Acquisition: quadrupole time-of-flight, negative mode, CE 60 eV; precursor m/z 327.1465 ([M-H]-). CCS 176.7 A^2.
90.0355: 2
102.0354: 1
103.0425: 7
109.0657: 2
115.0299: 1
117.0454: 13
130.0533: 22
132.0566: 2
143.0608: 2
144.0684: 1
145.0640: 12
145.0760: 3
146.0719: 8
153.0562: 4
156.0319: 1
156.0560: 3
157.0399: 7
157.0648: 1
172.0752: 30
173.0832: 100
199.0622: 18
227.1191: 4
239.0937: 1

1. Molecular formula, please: C17H20N4O3
2. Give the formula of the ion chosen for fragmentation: C17H19N4O3-
3. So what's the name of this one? (1r,4r)-4-{[3-(5-methyl-1H-1,2,4-triazol-3-yl)phenyl]carbamoyl}cyclohexane-1-carboxylic acid
4. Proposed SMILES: Cc1nc(-c2cccc(NC(=O)C3CCC(C(=O)O)CC3)c2)n[nH]1
